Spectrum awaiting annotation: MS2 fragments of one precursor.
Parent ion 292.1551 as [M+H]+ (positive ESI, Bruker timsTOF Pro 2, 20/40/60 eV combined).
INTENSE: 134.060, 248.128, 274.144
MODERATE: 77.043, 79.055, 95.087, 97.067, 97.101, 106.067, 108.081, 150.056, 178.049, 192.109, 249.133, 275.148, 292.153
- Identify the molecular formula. C16H21NO4
- Please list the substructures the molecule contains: carboxylic acid, amide, benzene ring
- Deduced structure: Cc1cc(NC(=O)C2C(C)OC(C)C2C)ccc1C(=O)O
- Compound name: 2-methyl-4-(2,4,5-trimethyloxolane-3-amido)benzoic acid
